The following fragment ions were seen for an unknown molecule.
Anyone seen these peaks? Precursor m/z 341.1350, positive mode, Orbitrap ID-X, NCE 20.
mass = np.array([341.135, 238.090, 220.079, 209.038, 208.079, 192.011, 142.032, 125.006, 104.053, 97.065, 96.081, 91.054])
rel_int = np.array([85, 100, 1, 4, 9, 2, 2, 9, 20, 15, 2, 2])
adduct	[M+H]+
formula	C16H24N2O2S2
smiles	Cc1csc(C(=O)NCC2(N3CCSCC3)CCOCC2)c1
